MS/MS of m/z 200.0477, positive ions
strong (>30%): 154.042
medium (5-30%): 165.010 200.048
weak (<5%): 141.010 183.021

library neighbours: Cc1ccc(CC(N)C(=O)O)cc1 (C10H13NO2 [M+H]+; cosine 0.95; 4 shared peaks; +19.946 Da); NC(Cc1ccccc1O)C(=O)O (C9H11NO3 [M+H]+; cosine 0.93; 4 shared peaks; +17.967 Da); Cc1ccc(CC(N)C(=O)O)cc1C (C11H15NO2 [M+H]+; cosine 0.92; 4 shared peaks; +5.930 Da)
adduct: [M+H]+
formula: C9H10ClNO2
fragments: 183.021 C9H8ClO2+, 165.010 C9H6ClO+, 154.042 C8H9ClN+
smiles: NC(Cc1ccc(Cl)cc1)C(=O)O
name: Fenclonine
instrument: Orbitrap ID-X
collision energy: NCE 15%
